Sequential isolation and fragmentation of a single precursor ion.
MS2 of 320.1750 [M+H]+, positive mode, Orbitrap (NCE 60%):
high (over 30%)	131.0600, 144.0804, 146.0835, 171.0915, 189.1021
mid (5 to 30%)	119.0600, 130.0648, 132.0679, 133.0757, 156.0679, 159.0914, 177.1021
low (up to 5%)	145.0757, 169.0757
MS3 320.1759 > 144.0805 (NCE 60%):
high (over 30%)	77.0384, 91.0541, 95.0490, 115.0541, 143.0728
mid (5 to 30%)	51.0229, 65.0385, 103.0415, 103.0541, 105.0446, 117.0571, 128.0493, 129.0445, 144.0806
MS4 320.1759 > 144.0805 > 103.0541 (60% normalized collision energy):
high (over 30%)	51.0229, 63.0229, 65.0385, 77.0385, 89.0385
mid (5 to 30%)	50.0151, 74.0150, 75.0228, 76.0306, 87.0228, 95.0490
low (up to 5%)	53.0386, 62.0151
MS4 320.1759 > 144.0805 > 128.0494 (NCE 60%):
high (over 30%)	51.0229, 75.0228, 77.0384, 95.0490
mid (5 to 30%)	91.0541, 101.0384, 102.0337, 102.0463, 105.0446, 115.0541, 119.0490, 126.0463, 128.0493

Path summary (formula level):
C20H22N3O+ -(C10H12N2O)-> C10H10N+ -(C2H3N)-> C8H7+
C20H22N3O+ -(C10H12N2O)-> C10H10N+ -(CH4)-> C9H6N+
Formula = C20H21N3O
Smiles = Cc1[nH]c2ccccc2c1Cc1nc2ccccc2n1CC(C)O
